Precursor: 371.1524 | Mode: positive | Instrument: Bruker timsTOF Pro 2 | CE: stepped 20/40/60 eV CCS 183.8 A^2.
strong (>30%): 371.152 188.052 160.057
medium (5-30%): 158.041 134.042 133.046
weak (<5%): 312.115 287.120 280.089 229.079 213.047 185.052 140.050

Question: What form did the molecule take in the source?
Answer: [M+H]+
Question: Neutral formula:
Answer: C19H19FN4O3
Question: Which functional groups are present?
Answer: amide; methoxy; benzene ring; pyridine; pyrrolidine; aryl fluoride
Question: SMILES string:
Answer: COC1CC(c2nnc(C)o2)N(C(=O)c2cc3ccc(F)cc3nc2C)C1
